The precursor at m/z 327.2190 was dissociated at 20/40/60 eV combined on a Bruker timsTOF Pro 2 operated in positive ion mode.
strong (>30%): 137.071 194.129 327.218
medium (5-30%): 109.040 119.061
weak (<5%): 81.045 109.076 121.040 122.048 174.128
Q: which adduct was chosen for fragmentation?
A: [M+H]+
Q: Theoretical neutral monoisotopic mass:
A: 326.2107
Q: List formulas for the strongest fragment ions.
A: 194.129 C10H16N3O+, 137.071 C7H9N2O+, 119.061 C7H7N2+
Q: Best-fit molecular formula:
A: C19H26N4O
Q: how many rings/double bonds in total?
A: 9
Q: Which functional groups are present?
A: amide; tertiary amine; benzene ring; pyrazole
Q: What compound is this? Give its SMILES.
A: CC(C)c1[nH]ncc1C(=O)NCC(C)N1CCc2ccccc2C1
